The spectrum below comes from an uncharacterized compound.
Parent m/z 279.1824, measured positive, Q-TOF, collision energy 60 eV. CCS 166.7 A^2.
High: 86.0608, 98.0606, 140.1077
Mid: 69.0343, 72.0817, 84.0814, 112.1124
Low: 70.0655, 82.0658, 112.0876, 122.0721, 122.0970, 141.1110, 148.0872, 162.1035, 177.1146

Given [M+H]+, one obtains M = 279.1824 - 1.0073 = 278.1751 Da.
9 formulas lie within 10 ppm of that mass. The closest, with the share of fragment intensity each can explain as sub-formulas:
C11H23FN4O3 -1.1 ppm, 98%
C12H27N2O3P -2.9 ppm, 98%
C14H22N4O2 +3.0 ppm, 99%
C13H27ClN2O2 -3.5 ppm, 55%
C11H26N4O2S -9.1 ppm, 94%
Equal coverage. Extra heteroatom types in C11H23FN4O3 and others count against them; C14H22N4O2 stands (+3.0 ppm, RDBE 6).
Observed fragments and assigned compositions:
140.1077 C8H14NO+, loss of C6H9N3O
112.1124 C7H14N+, loss of C7H9N3O2
98.0606 C5H8NO+, loss of C9H15N3O
86.0608 C4H8NO+, loss of C10H15N3O
72.0817 C4H10N+, loss of C10H13N3O2; valine immonium
Substructures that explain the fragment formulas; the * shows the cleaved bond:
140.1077 *C(C(C)C)N1CCCC1=O
86.0608 *N1CCCC1=O
What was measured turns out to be CC(C)C(C(=O)Nc1cc(C)n(C)n1)N1CCCC1=O, i.e. C14H22N4O2.
